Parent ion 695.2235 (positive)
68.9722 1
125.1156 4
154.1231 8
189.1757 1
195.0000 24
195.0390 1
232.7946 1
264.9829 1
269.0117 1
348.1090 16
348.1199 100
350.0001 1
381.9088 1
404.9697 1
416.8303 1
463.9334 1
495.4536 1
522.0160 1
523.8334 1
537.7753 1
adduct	[2M+H]+
formula	C12H21N5O3S2
fragments	195.0000 C3H7N4O2S2+, 154.1231 C9H16NO+
smiles	S(C)(=O)(=O)Nc1nnc(NC(=O)C2CCCCCCC2N)s1
instrument	Bruker timsTOF Pro 2
collision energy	20/40/60 eV combined
ccs	197.0
